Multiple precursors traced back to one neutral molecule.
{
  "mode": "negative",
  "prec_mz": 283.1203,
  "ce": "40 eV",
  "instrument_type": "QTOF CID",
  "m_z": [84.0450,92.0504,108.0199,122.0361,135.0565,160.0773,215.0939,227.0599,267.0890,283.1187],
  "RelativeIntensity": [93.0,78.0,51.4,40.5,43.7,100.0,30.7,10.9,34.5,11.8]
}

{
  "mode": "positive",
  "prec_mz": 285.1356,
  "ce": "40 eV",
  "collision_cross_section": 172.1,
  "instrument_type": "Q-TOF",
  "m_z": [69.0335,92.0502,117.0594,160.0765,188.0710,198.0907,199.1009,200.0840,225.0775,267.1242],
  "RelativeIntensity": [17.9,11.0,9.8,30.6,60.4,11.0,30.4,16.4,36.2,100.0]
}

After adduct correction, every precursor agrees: 284.1276 from 283.1203 as [M-H]-, 284.1283 from 285.1356 as [M+H]+.
1. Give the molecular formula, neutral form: C15H16N4O2
2. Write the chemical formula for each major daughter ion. from the [M+H]+ precursor, 267.1242 C15H15N4O+; 225.0775 C12H9N4O+; 188.0710 C11H10NO2+; 160.0765 C10H10NO+; 69.0335 C4H5O+
3. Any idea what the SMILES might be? Cn1ccc(NC(=O)c2cccc(NC(=O)C3CC3)c2)n1
4. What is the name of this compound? 3-cyclopropaneamido-N-(1-methyl-1H-pyrazol-3-yl)benzamide
